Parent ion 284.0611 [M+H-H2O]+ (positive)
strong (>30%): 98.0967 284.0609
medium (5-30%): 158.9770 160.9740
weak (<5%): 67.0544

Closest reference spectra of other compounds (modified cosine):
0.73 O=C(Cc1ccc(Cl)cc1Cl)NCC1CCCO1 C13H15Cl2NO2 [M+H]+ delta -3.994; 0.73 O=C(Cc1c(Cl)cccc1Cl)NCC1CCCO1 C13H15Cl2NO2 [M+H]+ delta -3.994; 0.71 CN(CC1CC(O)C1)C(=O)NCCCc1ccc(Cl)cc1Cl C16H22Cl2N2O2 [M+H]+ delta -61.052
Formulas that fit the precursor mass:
C10H12FN5O3S (-0.3 ppm), C8H14F3N5S2 (+0.4 ppm), C14H17Cl2NO2 (+2.5 ppm), C10H10ClF2N7 (-3.5 ppm), C9H15Cl2F2N5 (-9.5 ppm); 51 CHNOPSFCl formulas within 10 ppm
Molecular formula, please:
C14H17Cl2NO2
Looking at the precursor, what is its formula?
C14H16Cl2NO+
What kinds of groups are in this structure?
amide; alcohol; benzene ring; aryl chloride
Output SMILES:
Clc1cc(CC(=O)N(C)CC(O)C2CC2)ccc1Cl
Instrument:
Bruker timsTOF Pro 2
Collision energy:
20 eV
CCS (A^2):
163.1
